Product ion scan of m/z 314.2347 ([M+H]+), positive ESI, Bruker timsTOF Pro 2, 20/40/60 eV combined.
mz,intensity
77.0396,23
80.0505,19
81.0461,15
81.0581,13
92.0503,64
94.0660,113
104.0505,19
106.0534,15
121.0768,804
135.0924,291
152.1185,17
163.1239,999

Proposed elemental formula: C18H27N5
Formula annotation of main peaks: 163.1239 C10H15N2+, 135.0924 C8H11N2+, 121.0768 C7H9N2+, 94.0660 C6H8N+, 92.0503 C6H6N+
Structure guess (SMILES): CC(C)n1ncc2c1C(NCc1cccnc1N(C)C)CCC2
